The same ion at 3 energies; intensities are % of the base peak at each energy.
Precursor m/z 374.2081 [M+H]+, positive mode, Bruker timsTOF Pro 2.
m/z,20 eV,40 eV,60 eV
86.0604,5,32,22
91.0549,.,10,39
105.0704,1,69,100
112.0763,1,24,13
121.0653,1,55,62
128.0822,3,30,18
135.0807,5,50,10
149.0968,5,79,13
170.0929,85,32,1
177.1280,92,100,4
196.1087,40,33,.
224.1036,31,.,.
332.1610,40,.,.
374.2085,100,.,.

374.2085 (C20H28N3O4+) rules the low-energy spectrum, and 105.0704 (C8H9+) rules the high-energy one.
{"fragments": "332.1610 C17H22N3O4+; 224.1036 C10H14N3O3+; 196.1087 C9H14N3O2+; 177.1280 C12H17O+; 170.0929 C7H12N3O2+; 149.0968 C10H13O+; 135.0807 C9H11O+; 128.0822 C5H10N3O+", "formula": "C20H27N3O4", "smiles": "Cc1ccc(C(C)C)c(OC(C)C(=O)N2CCOC(c3noc(C)n3)C2)c1"}
